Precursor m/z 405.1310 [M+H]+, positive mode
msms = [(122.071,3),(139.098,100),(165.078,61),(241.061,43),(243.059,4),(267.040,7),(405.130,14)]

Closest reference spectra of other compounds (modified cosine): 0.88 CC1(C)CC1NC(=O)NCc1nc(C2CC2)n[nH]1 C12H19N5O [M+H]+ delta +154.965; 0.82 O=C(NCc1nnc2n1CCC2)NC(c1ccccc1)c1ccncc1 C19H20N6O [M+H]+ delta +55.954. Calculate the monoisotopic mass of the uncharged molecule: 404.1231. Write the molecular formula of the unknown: C18H18F2N6OS. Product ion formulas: 267.040 C12H9F2N2OS+, 241.061 C11H11F2N2S+, 165.078 C7H9N4O+, 139.098 C6H11N4+, 122.071 C6H8N3+. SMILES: Cc1nc(NC(=O)NCc2nnc3n2CCC3)sc1Cc1ccc(F)cc1F. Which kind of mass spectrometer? Bruker timsTOF Pro 2. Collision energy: 20 eV. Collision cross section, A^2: 201.7.
